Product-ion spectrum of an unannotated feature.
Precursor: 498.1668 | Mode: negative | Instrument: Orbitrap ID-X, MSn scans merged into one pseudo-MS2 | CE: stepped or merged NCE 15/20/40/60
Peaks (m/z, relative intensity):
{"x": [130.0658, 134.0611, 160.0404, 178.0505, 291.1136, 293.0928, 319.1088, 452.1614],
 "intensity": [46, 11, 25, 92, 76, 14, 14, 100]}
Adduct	[M+HCOO]-
Formula	C27H23N3O4
Smiles	Cc1ccccc1NC(=O)C1CCc2ccccc2N1C(=O)c1ccc2c(c1)C(=O)N(C)C2=O
